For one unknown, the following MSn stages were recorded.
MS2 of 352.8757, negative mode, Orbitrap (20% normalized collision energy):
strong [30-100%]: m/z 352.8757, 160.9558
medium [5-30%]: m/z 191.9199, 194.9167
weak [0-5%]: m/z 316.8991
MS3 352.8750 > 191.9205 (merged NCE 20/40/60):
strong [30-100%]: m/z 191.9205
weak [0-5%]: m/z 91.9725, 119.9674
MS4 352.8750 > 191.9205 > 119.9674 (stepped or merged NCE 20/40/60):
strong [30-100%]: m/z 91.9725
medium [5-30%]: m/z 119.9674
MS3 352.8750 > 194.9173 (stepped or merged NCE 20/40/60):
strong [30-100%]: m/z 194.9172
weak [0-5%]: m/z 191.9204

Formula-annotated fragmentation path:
C12H5Cl4O2S- -(C6H3Cl2O)-> C6H2Cl2OS-
- Which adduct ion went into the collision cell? [M-H]-
- Neutral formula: C12H6Cl4O2S
- Superclass/class: Thioethers / Aryl thioethers
- What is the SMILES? Oc1c(Cl)cc(Cl)cc1Sc1cc(Cl)cc(Cl)c1O
- Which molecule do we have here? bithionol
